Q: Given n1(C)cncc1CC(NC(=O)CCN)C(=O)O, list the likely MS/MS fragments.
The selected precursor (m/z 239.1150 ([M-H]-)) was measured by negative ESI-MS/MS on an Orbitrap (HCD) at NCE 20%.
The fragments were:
  58.0294; 164
  87.0560; 94
  151.0509; 27
  166.0981; 295
  168.0774; 1000
  195.1245; 76
  239.1142; 666
